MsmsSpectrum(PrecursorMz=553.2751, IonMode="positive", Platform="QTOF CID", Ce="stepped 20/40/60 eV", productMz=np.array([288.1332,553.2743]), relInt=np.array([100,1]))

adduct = [2M+Na]+
formula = C13H19N3O3
precursor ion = C26H38N6NaO6+
rdbe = 6
